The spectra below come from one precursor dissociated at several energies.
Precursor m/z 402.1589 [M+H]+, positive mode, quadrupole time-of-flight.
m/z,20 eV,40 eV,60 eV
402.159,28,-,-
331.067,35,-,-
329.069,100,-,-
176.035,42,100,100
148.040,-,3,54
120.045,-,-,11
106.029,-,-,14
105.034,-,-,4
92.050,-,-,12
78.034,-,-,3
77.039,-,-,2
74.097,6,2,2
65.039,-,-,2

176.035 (C9H6NO3+) becomes the base peak at high energy, while 329.069 (C17H14ClN2O3+) holds that role at low energy.
Which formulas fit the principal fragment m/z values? 329.069 C17H14ClN2O3+, 176.035 C9H6NO3+, 148.040 C8H6NO2+, 120.045 C7H6NO+, 106.029 C6H4NO+, 92.050 C6H6N+. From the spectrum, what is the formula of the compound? C21H24ClN3O3. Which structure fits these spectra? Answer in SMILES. CCN(CC)C(CNC(=O)c1ccc2c(c1)OCC(=O)N2)c1ccccc1Cl. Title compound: N-[2-(2-chlorophenyl)-2-(diethylamino)ethyl]-3-oxo-3,4-dihydro-2H-1,4-benzoxazine-7-carboxamide.
